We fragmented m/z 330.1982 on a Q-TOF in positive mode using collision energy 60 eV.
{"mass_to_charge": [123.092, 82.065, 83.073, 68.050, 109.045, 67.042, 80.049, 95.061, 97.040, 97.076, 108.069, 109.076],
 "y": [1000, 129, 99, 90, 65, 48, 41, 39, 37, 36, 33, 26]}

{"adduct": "[M+H]+", "formula": "C19H24FN3O", "smiles": "Cc1n[nH]c(C)c1C(C)C(=O)N1CCC(c2ccccc2F)CC1"}
